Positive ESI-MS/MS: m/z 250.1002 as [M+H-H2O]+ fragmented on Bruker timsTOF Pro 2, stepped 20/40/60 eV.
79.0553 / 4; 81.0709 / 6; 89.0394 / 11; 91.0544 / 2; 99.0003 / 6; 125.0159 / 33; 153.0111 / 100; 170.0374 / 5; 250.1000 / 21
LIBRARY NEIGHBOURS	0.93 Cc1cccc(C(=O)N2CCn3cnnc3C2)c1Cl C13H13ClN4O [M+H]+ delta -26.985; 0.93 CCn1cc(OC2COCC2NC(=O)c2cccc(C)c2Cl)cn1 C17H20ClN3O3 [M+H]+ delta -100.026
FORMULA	C14H18ClNO2
FRAGMENTS	170.0374 C8H9ClNO+; 153.0111 C8H6ClO+; 125.0159 C7H6Cl+; 89.0394 C7H5+; 81.0709 C6H9+
SMILES	C1(O)(CNC(=O)c2cccc(C)c2Cl)CCCC1
NAME	2-chloro-N-[(1-hydroxycyclopentyl)methyl]-3-methylbenzamide
